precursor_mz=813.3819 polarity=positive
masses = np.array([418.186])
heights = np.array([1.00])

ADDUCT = [2M+Na]+
FORMULA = C21H25N5O3
INSTRUMENT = Bruker timsTOF Pro 2
COLLISION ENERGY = stepped 20/40/60 eV
CCS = 269.2
